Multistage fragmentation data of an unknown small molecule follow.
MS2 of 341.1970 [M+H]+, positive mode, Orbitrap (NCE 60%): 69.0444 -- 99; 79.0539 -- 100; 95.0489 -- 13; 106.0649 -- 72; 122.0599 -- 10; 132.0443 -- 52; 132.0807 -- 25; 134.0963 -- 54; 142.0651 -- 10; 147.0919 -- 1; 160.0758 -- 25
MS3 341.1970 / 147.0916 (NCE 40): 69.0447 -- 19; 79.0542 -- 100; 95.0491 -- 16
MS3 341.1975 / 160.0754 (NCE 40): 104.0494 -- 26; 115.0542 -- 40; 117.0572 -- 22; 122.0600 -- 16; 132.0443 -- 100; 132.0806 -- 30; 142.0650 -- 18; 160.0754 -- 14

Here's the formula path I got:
C19H25N4O2+, minus C10H14N2O2 gives C9H11N2+
C19H25N4O2+, minus C9H15N3O gives C10H10NO+
1. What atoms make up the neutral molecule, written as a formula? C19H24N4O2
2. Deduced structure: O=C(NC1CC(Cn2cccn2)CC1O)N1CCCc2ccccc21
